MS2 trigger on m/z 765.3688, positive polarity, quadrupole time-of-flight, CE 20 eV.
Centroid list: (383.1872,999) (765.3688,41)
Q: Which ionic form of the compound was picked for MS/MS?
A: [2M+H]+
Q: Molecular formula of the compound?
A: C24H22N4O
Q: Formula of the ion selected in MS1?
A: C48H45N8O2+
Q: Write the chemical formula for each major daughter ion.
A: 383.1872 C24H23N4O+
